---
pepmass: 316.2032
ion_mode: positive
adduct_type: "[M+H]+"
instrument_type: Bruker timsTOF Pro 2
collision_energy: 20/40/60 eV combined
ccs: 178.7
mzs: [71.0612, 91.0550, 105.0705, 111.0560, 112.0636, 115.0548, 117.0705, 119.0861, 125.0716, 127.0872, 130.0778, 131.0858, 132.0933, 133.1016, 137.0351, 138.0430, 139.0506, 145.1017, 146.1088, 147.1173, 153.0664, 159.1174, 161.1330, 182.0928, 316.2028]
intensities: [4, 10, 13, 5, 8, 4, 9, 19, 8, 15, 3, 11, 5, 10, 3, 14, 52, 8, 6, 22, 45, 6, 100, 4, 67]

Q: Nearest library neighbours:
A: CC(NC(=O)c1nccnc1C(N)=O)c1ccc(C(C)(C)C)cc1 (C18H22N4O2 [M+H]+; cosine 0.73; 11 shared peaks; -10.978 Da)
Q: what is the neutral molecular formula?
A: C18H25N3O2
Q: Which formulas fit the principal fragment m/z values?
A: 153.0664 C7H9N2O2+, 147.1173 C11H15+, 139.0506 C6H7N2O2+
Q: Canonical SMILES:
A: COc1c(C(=O)NCCc2c(C)cc(C)cc2C)c(C)nn1C
Q: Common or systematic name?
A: 5-methoxy-1,3-dimethyl-N-[2-(2,4,6-trimethylphenyl)ethyl]-1H-pyrazole-4-carboxamide
